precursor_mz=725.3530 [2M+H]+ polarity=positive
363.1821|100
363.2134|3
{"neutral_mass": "362.1743", "formula": "C21H22N4O2", "instrument": "Bruker timsTOF Pro 2", "collision_energy": "stepped 20/40/60 eV", "ccs": "289.5"}
